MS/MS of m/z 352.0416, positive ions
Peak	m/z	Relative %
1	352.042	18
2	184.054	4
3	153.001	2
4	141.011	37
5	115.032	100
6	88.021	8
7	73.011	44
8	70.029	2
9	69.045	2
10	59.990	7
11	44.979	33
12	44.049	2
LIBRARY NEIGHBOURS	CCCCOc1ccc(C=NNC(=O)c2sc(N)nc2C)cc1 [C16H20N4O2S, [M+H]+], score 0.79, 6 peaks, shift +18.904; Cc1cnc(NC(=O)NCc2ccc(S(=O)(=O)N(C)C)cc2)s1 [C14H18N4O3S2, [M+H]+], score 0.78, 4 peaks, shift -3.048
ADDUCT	[M+H]+
CANDIDATE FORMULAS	C19H7F2NO4 (0.0 ppm), C13H15ClFNO5S (-0.1 ppm), C14H13N3O4S2 (-1.2 ppm), C10H10FN3O10 (-2.0 ppm), C13H8F2N5O3P (+3.0 ppm); 57 CHNOPSFCl formulas within 5 ppm
FORMULA	C14H13N3O4S2
PRECURSOR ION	C14H14N3O4S2+
FRAGMENTS	184.054 C7H10N3OS+; 141.011 C5H5N2OS+; 115.032 C4H7N2S+
CLASS	Organoheterocyclic compounds / Benzothiazines
SMILES	Cc1cnc(NC(=O)C2=C(O)c3ccccc3S(=O)(=O)N2C)s1
NAME	meloxicam
INSTRUMENT	Orbitrap ID-X, MSn scans merged into one pseudo-MS2
COLLISION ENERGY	merged NCE 15/20/30/40/60
